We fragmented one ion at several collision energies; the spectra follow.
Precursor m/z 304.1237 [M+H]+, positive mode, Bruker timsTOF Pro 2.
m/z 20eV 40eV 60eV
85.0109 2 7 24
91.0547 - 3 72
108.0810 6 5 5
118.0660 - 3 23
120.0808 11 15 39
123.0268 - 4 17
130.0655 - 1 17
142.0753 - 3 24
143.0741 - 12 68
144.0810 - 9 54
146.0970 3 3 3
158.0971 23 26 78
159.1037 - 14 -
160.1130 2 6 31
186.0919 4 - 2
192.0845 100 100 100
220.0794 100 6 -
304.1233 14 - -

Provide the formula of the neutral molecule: C14H17N5OS. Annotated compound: 3-[(1-methyl-1H-1,2,3,4-tetrazol-5-yl)sulfanyl]-1-(4-methylphenyl)piperidin-2-one. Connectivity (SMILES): C1(Sc2nnnn2C)CCCN(c2ccc(C)cc2)C1=O.
